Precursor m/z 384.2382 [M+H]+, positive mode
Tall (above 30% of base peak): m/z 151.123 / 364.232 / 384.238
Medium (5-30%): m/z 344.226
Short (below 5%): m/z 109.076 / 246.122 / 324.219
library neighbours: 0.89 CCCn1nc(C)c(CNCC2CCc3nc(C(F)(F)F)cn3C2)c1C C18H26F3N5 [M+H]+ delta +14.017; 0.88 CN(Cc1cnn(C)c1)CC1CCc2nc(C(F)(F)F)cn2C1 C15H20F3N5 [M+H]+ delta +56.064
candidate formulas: C18H35F2NO3S (+0.9 ppm), C19H28F3N5 (+3.2 ppm), C24H33NOS (+6.9 ppm); 33 CHNOPSFCl formulas within 10 ppm
formula: C19H28F3N5
smiles: CCCn1nc(C)c(CN(C)CC2CCc3nc(C(F)(F)F)cn3C2)c1C
instrument: Bruker timsTOF Pro 2
collision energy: 20 eV
ccs: 176.9
